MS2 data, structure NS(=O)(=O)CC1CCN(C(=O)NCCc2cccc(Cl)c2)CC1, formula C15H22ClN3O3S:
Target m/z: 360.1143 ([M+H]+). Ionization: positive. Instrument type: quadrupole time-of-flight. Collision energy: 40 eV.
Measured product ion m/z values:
116.093:15 179.085:100 228.038:10 283.012:15 303.045:4
